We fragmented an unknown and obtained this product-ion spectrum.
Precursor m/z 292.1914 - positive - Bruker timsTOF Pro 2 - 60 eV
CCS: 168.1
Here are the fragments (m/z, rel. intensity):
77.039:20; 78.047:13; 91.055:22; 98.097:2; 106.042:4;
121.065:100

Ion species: [M+H]+
What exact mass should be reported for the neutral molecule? 291.1834
Any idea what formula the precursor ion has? C17H26NO3+
Determine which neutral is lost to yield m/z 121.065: C9H17NO2
So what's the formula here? C17H25NO3
Groups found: amide; alcohol; methoxy; benzene ring; piperidine
Translate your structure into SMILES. COc1ccc(CC(C)C(=O)N2CCC(O)CC2C)cc1
Chemical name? rac-1-[(2R,4R)-4-hydroxy-2-methylpiperidin-1-yl]-3-(4-methoxyphenyl)-2-methylpropan-1-one
